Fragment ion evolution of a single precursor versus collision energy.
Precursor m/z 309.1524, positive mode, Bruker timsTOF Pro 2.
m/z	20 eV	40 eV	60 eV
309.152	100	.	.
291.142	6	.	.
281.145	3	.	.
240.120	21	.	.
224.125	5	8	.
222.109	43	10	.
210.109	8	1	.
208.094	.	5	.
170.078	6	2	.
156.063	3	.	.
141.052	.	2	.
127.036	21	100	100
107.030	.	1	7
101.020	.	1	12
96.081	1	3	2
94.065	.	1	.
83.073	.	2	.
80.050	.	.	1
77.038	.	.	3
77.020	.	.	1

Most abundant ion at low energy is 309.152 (C15H19F2N4O+); at high energy it is 127.036 (C7H5F2+).
- What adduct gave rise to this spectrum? [M+H]+
- Which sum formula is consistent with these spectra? C15H18F2N4O
- SMILES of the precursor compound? C1N(Cc2cccc(F)c2F)CCCC1(O)Cn1ccnn1
- Identify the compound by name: 1-[(2,3-difluorophenyl)methyl]-3-[(1H-1,2,3-triazol-1-yl)methyl]piperidin-3-ol
